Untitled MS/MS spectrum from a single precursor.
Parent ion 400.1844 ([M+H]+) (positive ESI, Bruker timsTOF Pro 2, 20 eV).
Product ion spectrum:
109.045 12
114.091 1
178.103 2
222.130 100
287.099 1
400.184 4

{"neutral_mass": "399.1758", "formula": "C22H23F2N3O2", "smiles": "Fc1ccc(CN(Cc2nc(Cc3cccc(F)c3)no2)C2CCOCC2)cc1"}
